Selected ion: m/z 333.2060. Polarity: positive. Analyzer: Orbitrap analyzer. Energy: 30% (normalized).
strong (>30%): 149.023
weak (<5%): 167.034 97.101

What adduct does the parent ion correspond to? [M+H]+. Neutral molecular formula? C20H28O4. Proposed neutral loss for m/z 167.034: C12H22. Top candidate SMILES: CCCCC1CCC(C(C)OC(=O)c2ccccc2C(=O)O)CC1. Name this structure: 2-{[1-(4-butylcyclohexyl)ethoxy]carbonyl}benzoic acid.
